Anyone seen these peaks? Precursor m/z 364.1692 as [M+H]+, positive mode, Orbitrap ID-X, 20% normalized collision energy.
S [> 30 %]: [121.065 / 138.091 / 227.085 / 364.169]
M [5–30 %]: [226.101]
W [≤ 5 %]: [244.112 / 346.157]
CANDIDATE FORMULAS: C18H25N3O3S (+0.7 ppm), C16H27F2N3S2 (+1.3 ppm), C18H23ClFN5 (-1.9 ppm), C19H18FN7 (+3.2 ppm); 35 CHNOPSFCl formulas within 5 ppm
FORMULA: C18H25N3O3S
FRAGMENTS: 226.101 C10H16N3OS+, 138.091 C8H12NO+, 121.065 C8H9O+
SMILES: O=C(CCCCC1SCC2NC(=O)NC21)NCCc1ccc(O)cc1
NAME: Biotinyl tyramide
